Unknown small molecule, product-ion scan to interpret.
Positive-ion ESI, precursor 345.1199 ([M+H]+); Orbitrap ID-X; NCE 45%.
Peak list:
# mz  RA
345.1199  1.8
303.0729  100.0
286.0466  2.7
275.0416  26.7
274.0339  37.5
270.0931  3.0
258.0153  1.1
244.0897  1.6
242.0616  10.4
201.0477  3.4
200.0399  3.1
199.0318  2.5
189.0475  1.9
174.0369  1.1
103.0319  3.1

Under [M+H]+, neutral M equals 345.1199 - 1.0073 = 344.1126 Da.
Formula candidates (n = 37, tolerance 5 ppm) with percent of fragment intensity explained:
C16H22ClFN2OS +0.2 ppm, 97%
C15H22FN2O2PS +0.8 ppm, 95%
C17H20N4S2 -0.9 ppm, 100%
Formula C17H20N4S2 matches the most product ion signal (-0.9 ppm, 10 rings plus double bonds).
The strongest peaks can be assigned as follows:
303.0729 C14H15N4S2+, loss of propene (C3H6)
275.0416 C12H11N4S2+, loss of C5H10
274.0339 C12H10N4S2+, loss of C5H11
242.0616 C12H10N4S+, loss of C5H11S
Record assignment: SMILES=n1(CC)c(SC(C)C)nnc1-c1cc(-c2ccccc2)sc1N; formula=C17H20N4S2
